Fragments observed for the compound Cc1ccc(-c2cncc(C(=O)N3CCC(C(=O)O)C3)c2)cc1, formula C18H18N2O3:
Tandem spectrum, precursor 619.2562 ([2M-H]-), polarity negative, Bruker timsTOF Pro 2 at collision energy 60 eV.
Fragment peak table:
Major | 168.081 [C12H10N-] 265.136 [C17H17N2O-]
Moderate | 211.089 [C13H11N2O-]
Ion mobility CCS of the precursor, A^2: 235.6
